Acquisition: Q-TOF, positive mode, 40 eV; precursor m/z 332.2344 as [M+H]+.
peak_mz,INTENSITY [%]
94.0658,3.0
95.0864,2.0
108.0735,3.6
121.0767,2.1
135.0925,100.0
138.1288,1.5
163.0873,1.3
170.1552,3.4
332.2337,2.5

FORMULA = C19H29N3O2
SMILES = COCCN(CC1CC=CCC1)C(=O)C1CCCc2nn(C)cc21
